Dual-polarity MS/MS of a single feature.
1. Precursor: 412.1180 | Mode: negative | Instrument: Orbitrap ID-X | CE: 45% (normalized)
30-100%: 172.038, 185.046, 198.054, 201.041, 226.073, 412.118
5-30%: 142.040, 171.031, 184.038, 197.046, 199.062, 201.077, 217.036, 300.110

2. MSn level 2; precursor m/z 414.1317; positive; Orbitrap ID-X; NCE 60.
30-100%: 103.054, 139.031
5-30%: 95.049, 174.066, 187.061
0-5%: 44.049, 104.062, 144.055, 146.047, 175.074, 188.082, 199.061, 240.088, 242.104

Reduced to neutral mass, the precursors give 413.1253 from 412.1180 as [M-H]-; 413.1244 from 414.1317 as [M+H]+.
{"formula": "C20H20ClN5O3", "fragments": "from the [M+H]+ precursor, 188.082 C10H10N3O+; 187.061 C9H7N4O+; 174.066 C9H8N3O+; 139.031 C8H8Cl+; 103.054 C8H7+", "smiles": "C1CN(c2cc3nc[nH]c(=O)c3cc2[N+](=O)[O-])CCN1C(C)c1ccccc1Cl"}
